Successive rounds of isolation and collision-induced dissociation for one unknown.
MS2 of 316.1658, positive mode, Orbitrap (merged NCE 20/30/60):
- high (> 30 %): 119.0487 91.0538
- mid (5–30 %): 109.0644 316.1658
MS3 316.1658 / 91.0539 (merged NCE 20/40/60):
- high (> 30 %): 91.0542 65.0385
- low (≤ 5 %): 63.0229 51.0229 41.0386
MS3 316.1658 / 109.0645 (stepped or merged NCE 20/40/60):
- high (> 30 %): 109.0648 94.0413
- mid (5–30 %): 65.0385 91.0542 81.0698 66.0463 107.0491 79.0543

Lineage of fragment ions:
C17H22N3O3+, minus C10H15N3O3 gives C7H7+
C17H22N3O3+, minus C10H13N3O2 gives C7H9O+
{"adduct": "[M+H]+", "formula": "C17H21N3O3", "smiles": "Cc1ccccc1C(=O)N1CCC2(CC1)C(=O)N(C)C(=O)N2C"}
